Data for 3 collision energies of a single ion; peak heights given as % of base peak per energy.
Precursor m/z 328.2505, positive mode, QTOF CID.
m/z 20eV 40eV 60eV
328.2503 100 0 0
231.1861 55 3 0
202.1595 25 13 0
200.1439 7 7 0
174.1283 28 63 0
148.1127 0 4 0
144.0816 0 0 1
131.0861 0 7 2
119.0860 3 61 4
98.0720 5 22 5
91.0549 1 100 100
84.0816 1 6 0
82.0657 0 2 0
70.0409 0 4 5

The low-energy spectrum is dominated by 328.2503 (C19H30N5+), the high-energy spectrum by 91.0549 (C7H7+).
Identify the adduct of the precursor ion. [M+H]+. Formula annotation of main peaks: 231.1861 C15H23N2+, 202.1595 C14H20N+, 174.1283 C12H16N+, 119.0860 C9H11+, 98.0720 C4H8N3+, 91.0549 C7H7+. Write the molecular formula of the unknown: C19H29N5. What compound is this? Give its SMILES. CCn1cnnc1CNC1CCN(C(C)Cc2ccccc2)CC1.
